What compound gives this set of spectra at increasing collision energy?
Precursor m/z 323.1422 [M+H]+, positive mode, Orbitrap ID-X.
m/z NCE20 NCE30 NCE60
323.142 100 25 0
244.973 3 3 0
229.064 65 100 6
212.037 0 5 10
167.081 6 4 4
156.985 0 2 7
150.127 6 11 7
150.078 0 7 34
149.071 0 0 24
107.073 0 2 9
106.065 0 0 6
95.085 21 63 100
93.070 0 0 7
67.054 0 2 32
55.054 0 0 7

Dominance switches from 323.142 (C16H23N2O3S+) to 95.085 (C7H11+) across the collision energy range.
Question: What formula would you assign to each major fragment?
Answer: 229.064 C9H13N2O3S+, 150.078 C8H10N2O+, 149.071 C8H9N2O+, 95.085 C7H11+, 67.054 C5H7+
Question: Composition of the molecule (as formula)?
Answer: C16H22N2O3S
Question: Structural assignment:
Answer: C(=O)(NC1CC2CCC1C2)c1ccc(N(C)S(C)(=O)=O)cc1
Question: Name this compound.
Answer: N-bicyclo[2.2.1]hept-2-yl-4-[methyl(methylsulfonyl)amino]benzamide
